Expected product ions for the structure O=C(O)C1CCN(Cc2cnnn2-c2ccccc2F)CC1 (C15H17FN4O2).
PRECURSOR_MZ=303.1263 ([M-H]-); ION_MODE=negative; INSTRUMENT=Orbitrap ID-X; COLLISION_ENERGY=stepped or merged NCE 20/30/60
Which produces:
intense, > 30 %: m/z 128.0706 [C6H10NO2-],131.0604,157.0758,239.1284 [C14H15N4-],303.1244 [C15H16FN4O2-]
moderate, 5–30 %: m/z 110.0402,117.0449,130.0651,134.0401,183.0661 [C10H7N4-],211.1224,283.1181 [C15H15N4O2-]
